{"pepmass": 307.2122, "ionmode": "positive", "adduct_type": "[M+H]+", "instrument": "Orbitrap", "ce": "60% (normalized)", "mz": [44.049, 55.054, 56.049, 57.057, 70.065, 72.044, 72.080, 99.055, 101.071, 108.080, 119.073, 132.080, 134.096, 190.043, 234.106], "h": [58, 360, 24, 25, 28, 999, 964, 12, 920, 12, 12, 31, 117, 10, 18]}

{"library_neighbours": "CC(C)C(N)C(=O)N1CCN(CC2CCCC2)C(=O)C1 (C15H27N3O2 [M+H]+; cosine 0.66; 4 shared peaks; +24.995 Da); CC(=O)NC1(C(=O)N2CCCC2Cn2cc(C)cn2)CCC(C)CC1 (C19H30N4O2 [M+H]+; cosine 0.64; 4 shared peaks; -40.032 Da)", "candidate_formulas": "C11H27ClN8 (+0.7 ppm), C16H26N4O2 (-2.1 ppm), C9H26N10S (-4.4 ppm); 6 CHNOPSFCl formulas within 5 ppm", "formula": "C16H26N4O2", "diagnostic_ions": "72.080 = valine immonium", "smiles": "CN(CCNC(=O)CNC(=O)C(N)C(C)C)c1ccccc1"}
